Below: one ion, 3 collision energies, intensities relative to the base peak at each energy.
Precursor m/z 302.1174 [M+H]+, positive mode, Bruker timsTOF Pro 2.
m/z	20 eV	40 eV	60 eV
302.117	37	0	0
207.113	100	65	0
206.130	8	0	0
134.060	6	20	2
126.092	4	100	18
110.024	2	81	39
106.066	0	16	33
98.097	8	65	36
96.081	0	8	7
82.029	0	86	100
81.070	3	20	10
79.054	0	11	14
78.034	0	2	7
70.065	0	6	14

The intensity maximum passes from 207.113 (C11H15N2O2+) at low energy to 82.029 (C4H4NO+) at high energy.
1. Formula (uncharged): C12H19N3O4S
2. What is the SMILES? Cc1cc(C(=O)N2CCCCC2CNS(C)(=O)=O)on1
